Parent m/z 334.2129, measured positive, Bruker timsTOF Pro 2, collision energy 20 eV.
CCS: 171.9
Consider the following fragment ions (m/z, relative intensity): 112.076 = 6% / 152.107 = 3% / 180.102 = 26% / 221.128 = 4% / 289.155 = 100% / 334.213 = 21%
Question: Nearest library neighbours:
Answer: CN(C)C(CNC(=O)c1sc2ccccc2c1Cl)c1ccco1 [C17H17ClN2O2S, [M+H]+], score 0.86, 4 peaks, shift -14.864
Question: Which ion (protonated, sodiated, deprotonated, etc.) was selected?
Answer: [M+H]+
Question: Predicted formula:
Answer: C18H27N3O3
Question: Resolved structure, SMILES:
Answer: CN(C)C(CNC(=O)C1CCN(C(=O)C2CC2)CC1)c1ccco1
